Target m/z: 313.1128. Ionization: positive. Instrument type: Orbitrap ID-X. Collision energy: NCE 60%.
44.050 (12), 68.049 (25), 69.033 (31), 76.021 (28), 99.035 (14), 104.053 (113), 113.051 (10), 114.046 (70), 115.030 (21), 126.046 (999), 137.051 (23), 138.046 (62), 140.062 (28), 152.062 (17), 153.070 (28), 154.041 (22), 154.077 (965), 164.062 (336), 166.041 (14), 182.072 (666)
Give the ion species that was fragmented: [M+H]+
What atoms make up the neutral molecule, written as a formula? C13H17FN4O2S
Looking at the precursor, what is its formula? C13H18FN4O2S+
Write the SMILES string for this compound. O=C(C1CN(c2ncc(F)cn2)CCO1)N1CCSCC1
Common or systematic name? 4-(5-fluoropyrimidin-2-yl)-2-(thiomorpholine-4-carbonyl)morpholine
